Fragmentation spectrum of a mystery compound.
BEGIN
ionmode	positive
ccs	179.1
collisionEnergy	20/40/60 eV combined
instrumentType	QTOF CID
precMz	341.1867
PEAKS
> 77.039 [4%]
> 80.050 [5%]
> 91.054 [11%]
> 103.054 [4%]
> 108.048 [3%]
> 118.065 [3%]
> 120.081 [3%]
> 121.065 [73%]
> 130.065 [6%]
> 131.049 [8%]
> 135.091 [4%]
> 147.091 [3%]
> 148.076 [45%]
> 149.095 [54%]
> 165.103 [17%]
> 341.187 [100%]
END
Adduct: [M+H]+
Precursor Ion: C20H25N2O3+
Formula: C20H24N2O3
Rdbe: 10
Smiles: C1(c2cccnc2)OCCC1NC(=O)C(CC)c1ccc(OC)cc1
